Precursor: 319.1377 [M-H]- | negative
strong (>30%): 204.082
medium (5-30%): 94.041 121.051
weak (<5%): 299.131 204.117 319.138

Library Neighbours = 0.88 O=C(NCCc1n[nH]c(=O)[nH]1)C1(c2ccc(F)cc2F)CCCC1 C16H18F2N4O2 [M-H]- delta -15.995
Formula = C16H18F2N4O
Precursor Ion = C16H17F2N4O-
Groups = amide, benzene ring, aryl fluoride
Smiles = CC(NC(=O)C1(c2ccc(F)cc2F)CCCC1)c1ncn[nH]1
Instrument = Orbitrap ID-X
Collision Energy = NCE 20
